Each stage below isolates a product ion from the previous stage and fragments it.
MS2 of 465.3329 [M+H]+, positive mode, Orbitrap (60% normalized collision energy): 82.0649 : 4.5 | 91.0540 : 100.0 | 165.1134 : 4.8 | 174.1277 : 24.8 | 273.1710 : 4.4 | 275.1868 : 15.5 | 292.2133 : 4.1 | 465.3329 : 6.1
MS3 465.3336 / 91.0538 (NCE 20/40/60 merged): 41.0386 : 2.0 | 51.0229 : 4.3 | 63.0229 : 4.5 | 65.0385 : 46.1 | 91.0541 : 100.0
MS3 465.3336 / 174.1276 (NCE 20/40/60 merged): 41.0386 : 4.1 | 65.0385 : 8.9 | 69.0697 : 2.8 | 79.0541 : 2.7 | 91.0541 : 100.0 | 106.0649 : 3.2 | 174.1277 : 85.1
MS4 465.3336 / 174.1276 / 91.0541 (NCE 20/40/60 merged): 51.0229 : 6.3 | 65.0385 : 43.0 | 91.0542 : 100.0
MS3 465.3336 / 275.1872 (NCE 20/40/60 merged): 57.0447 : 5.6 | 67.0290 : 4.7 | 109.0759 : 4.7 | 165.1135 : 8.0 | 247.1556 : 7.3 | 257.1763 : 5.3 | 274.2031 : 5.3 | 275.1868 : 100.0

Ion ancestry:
C27H41N6O+, minus C20H34N6O gives C7H7+
C27H41N6O+, minus C15H25N5O gives C12H16N+, minus C5H9N gives C7H7+
C27H41N6O+, minus C12H18N2 gives C15H23N4O+
Which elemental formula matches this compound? C27H40N6O. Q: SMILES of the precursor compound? CCCNc1cc(N2CCC(CCC(=O)NC3CCN(Cc4ccccc4)CC3)CC2)ncn1.
